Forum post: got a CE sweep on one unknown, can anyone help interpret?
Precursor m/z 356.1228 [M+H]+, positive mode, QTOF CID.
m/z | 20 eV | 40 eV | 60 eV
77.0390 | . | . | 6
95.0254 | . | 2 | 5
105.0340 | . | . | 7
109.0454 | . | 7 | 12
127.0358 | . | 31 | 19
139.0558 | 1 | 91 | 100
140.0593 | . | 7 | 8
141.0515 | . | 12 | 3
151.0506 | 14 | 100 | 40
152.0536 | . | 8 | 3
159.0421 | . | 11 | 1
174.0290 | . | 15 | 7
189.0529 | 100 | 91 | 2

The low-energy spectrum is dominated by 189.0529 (C9H8F3O+), the high-energy spectrum by 139.0558 (C8H8FO+).
{"fragments": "189.0529 C9H8F3O+; 159.0421 C8H6F3+; 151.0506 C7H7N2O2+; 141.0515 C8H7F2+; 139.0558 C8H8FO+", "formula": "C16H16F3N3O3", "smiles": "COc1ccc(C(NC(=O)c2cc3n(n2)CCCO3)C(F)F)cc1F"}
